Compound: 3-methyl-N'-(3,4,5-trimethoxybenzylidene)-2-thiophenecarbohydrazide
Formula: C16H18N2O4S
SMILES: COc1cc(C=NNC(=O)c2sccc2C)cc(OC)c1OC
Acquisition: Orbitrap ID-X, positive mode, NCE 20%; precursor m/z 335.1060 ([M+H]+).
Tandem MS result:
strong (>30%): 125.0054 [C6H5OS+] 335.1057 [C16H19N2O4S+]
medium (5-30%): 99.0261 [C5H7S+] 194.0811 [C10H12NO3+] 237.0869 [C11H13N2O4+]
weak (<5%): 142.0320 [C6H8NOS+] 167.0703 [C9H11O3+] 185.0807
